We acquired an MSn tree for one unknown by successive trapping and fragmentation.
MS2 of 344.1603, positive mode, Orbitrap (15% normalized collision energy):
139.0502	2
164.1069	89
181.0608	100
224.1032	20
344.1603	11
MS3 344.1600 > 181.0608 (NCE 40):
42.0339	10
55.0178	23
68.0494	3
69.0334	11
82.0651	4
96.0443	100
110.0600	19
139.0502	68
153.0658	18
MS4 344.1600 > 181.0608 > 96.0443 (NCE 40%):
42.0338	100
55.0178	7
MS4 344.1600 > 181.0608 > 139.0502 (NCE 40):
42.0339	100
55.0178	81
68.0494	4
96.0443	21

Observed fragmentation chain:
C18H22N3O4+ -(C10H13NO)-> C8H9N2O3+ -(C3H3NO2)-> C5H6NO+
C18H22N3O4+ -(C10H13NO)-> C8H9N2O3+ -(C2H2O)-> C6H7N2O2+
ADDUCT: [M+H]+
FORMULA: C18H21N3O4
SMILES: C(CC(=O)N1CCOCC1c1ccccc1)c1c(C)[nH]c(=O)[nH]c1=O
